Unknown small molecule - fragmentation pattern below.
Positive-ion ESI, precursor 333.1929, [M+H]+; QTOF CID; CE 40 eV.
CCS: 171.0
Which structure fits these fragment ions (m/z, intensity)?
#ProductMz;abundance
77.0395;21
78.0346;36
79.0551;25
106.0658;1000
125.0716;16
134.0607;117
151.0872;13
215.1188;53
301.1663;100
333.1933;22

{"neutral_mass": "332.1848", "precursor_ion": "C17H25N4O3+", "fragments": "301.1663 C16H21N4O2+; 215.1188 C13H15N2O+; 134.0607 C8H8NO+; 106.0658 C7H8N+; 78.0346 C5H4N+", "neutral_losses": "CH4O (methanol) to 301.1663", "formula": "C17H24N4O3", "rdbe": "8", "groups": "amide, methoxy, urea, pyridine, piperidine", "smiles": "c1ccnc(C(=O)N2CCC3C(C2)NC(=O)N3CCOC)c1CC", "name": "(3aR,7aS)-5-(3-ethylpyridine-2-carbonyl)-1-(2-methoxyethyl)-octahydro-1H-imidazo[4,5-c]pyridin-2-one"}
